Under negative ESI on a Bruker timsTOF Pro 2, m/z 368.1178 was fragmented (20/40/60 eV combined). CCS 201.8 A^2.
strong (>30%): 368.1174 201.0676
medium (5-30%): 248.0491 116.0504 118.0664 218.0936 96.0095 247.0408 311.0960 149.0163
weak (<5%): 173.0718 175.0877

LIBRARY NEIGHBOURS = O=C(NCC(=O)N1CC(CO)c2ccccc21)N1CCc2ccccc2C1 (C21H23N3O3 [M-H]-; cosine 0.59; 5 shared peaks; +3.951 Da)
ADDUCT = [M-H]-
FORMULA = C20H20ClN3O2
SMILES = CN1C(=O)CC(C(=O)NC2CC2c2ccccc2Cl)C1c1cccnc1
